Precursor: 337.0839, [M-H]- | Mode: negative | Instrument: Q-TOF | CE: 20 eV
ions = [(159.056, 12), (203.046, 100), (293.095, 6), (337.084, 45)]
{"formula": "C18H14N2O5", "fragments": "293.095 C17H13N2O3-, 203.046 C10H7N2O3-, 159.056 C9H7N2O-", "name": "4-{[4-(5-methyl-1,3,4-oxadiazol-2-yl)benzoyloxy]methyl}benzoic acid", "smiles": "c1(COC(=O)c2ccc(-c3nnc(C)o3)cc2)ccc(C(=O)O)cc1"}
